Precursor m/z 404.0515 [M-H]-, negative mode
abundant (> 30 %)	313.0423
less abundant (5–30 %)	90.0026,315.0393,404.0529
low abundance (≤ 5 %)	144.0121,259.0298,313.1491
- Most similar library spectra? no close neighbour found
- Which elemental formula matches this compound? C15H20ClN3O4S2
- Determine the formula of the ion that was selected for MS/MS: C15H19ClN3O4S2-
- Annotate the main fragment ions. 313.0423 C13H14ClN2O3S-, 90.0026 C2H4NOS-
- Moieties: amide; sulfonamide; thioether; benzene ring; pyrrolidine; aryl chloride
- In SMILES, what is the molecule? NC(=O)CSCCC(=O)Nc1ccc(Cl)c(S(=O)(=O)N2CCCC2)c1
- Instrument: Bruker timsTOF Pro 2
- Collision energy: 20 eV
- CCS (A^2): 188.6
